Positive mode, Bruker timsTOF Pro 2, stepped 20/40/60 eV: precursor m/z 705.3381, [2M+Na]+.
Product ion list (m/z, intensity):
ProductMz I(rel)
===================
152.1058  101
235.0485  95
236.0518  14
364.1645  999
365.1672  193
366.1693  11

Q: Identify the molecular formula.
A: C19H23N3O3
Q: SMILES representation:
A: CN(CC1(O)CCCC1)C(=O)Nc1cccc(Oc2ccccc2)n1
